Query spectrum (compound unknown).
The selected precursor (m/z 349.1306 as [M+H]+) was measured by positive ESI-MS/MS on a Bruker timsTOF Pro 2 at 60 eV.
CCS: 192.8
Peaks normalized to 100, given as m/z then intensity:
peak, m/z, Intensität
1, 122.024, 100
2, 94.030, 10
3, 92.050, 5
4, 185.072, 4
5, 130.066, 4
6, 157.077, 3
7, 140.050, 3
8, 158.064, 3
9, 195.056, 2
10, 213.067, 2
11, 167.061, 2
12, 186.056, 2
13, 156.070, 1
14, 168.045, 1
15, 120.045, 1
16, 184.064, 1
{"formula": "C19H16N4O3", "smiles": "O=C(NCc1ccccn1)c1cccc(NC(=O)c2ccc(O)nc2)c1"}
